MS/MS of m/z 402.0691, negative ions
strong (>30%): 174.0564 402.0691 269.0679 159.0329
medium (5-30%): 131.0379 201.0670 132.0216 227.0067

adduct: [M-H]-
candidate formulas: C14H21ClF2NO6P (+0.2 ppm), C17H17N5O3S2 (-2.2 ppm), C24H15ClFNO2 (-2.9 ppm), C14H24ClFNO5PS (-5.4 ppm); 204 CHNOPSFCl formulas within 10 ppm
formula: C17H17N5O3S2
precursor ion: C17H16N5O3S2-
fragments: 201.0670 C11H9N2O2-
smiles: CCCSc1nnc(NC(=O)c2nn(-c3ccc(OC)cc3)ccc2=O)s1
name: 1-(4-methoxyphenyl)-4-oxo-N-[5-(propylsulfanyl)-1,3,4-thiadiazol-2-yl]-1,4-dihydropyridazine-3-carboxamide
instrument: Bruker timsTOF Pro 2
collision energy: 20/40/60 eV combined
ccs: 210.0
